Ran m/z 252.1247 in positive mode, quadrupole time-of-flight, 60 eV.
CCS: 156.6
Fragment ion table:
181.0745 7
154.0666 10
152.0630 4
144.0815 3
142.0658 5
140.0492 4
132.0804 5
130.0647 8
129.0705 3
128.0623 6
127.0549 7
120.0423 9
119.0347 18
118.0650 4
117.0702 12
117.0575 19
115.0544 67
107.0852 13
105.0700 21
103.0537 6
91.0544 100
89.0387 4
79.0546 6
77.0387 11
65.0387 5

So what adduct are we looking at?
[M+H]+
Deduce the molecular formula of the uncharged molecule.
C14H13N5
Propose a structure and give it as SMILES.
Cc1ccc2c(c1)CN(c1ncnc3[nH]ncc13)C2
